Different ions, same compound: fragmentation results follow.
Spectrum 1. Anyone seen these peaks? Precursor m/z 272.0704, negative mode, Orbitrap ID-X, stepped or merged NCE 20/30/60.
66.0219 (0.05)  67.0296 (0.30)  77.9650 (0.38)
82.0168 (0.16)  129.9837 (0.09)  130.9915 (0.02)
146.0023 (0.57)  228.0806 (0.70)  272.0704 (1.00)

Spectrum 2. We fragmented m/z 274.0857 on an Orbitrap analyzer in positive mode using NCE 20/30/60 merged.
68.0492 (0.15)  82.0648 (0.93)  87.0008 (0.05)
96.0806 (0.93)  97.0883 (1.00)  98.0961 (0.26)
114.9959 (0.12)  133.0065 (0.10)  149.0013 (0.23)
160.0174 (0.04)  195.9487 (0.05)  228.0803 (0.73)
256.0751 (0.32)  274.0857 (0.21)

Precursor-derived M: 273.0777 from 272.0704 as [M-H]-, 273.0784 from 274.0857 as [M+H]+.
Question: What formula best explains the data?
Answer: C10H15N3O4S
Question: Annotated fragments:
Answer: from the [M-H]- precursor, 228.0806 C9H14N3O2S-, 146.0023 C3H4N3O2S-, 129.9837 C3H2N2O2S-, 77.9650 NO2S-, 67.0296 C3H3N2-
Question: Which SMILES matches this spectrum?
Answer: CCC1(C(=O)O)CCN(S(=O)(=O)c2cnc[nH]2)C1
